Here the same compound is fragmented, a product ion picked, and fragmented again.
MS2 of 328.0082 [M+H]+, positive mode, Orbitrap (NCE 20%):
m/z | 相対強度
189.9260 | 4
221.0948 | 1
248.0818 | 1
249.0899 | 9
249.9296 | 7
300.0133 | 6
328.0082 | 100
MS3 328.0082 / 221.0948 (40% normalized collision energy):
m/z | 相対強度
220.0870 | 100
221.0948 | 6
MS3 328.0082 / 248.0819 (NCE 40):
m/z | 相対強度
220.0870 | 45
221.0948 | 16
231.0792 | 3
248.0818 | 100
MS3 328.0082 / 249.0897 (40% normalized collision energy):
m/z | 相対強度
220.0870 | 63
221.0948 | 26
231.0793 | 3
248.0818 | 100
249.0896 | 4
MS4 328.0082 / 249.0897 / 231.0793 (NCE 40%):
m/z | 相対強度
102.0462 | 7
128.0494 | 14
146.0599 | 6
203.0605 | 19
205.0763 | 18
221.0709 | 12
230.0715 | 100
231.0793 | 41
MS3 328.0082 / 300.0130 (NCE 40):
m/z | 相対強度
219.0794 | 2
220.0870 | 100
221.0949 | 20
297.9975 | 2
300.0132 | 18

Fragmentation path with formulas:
C15H11BrN3O+, minus CBrO gives C14H11N3+
C15H11BrN3O+, minus BrH gives C15H10N3O+
C15H11BrN3O+, minus Br gives C15H11N3O+, minus H2O gives C15H9N3+
C15H11BrN3O+, minus CO gives C14H11BrN3+
Give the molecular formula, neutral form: C15H10BrN3O
What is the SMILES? O=C1Cc2c([nH]c3ccc(Br)cc23)-c2ncccc2N1
Compound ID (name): 1-Azakenpaullone
